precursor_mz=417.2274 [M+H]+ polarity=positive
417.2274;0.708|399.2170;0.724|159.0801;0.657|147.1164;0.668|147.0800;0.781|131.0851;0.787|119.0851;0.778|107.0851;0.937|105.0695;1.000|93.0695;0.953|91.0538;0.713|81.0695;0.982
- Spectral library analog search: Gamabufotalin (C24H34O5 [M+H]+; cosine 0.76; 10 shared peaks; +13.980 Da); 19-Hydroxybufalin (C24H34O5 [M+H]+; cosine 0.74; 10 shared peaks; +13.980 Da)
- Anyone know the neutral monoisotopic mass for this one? 416.2199
- Formulas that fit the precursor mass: C24H32O6 (+0.6 ppm), C15H26F2N10O2 (-1.7 ppm), C18H33F4N2O2P (-3.5 ppm), C20H31F3N4S (-4.9 ppm); 50 CHNOPSFCl formulas within 5 ppm
- What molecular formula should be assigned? C24H32O6
- Compound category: Lipids and lipid-like molecules > Steroids and steroid derivatives
- Which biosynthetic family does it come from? Terpenoids / Steroids
- Structural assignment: CC12CCC(O)CC1CCC1C2C(=O)C(O)C2(C)C(c3ccc(=O)oc3)CCC12O
- What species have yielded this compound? Bufo gargarizans, Bufo bufo
- Which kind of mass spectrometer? Orbitrap ID-X
- Collision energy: NCE 60%
